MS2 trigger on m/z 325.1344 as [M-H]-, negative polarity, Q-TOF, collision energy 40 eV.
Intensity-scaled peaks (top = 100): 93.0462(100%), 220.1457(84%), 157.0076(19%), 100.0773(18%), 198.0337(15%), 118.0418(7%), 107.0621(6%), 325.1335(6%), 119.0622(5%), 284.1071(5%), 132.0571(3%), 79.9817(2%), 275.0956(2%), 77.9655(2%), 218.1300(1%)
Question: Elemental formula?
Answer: C14H22N4O3S
Question: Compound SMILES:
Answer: CC(C)(C)C(=O)N1CCN(c2ncccc2S(N)(=O)=O)CC1
